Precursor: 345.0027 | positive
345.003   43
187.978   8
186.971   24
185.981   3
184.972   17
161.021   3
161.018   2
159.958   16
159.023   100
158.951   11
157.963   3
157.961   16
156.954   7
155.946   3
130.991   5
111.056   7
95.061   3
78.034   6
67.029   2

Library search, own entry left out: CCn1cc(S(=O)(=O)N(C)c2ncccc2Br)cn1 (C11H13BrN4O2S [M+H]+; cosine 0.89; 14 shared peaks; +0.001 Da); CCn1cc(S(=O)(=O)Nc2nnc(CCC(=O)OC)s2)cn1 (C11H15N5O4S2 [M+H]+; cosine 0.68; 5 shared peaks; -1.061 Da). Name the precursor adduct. [M+H]+. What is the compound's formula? C11H13BrN4O2S. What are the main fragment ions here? 184.972 C6H6BrN2+, 159.023 C5H7N2O2S+, 157.961 C5H5BrN+. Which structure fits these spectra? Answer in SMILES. CCn1cc(S(=O)(=O)N(C)c2cc(Br)ccn2)cn1. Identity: N-(4-bromopyridin-2-yl)-1-ethyl-N-methyl-1H-pyrazole-4-sulfonamide. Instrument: Bruker timsTOF Pro 2. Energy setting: stepped 20/40/60 eV. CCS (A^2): 166.1.
